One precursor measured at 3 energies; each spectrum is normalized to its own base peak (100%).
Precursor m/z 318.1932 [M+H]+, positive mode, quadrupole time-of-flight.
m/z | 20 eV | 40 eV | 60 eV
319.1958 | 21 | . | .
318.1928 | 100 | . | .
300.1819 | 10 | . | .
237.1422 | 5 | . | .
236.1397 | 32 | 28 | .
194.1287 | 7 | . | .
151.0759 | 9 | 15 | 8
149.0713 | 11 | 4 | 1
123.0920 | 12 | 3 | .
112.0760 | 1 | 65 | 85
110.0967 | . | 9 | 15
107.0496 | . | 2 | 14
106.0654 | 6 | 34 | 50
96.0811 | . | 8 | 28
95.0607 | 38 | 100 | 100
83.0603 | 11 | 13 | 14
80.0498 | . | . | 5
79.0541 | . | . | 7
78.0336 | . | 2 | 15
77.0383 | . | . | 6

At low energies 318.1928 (C16H24N5O2+) dominates the spectrum; 95.0607 (C5H7N2+) does so at high energies.
Q: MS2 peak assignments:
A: 300.1819 C16H22N5O+; 236.1397 C12H18N3O2+; 149.0713 C8H9N2O+; 123.0920 C7H11N2+; 112.0760 C6H10NO+; 110.0967 C7H12N+; 107.0496 C7H7O+; 106.0654 C7H8N+
Q: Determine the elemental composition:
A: C16H23N5O2
Q: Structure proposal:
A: Cn1ccnc1CN1CCCC(O)(Cc2nc(C3CC3)no2)C1
